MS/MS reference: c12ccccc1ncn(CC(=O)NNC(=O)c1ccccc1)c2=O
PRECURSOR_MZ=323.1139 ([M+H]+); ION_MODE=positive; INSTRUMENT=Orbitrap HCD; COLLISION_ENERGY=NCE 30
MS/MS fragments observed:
large: 105.0332 [C7H5O+]	159.0552 [C9H7N2O+]	177.0659 [C9H9N2O2+]	187.0502 [C10H7N2O2+]
medium: 109.0758 [C6H9N2+]	120.0442 [C7H6NO+]	147.0553 [C8H7N2O+]
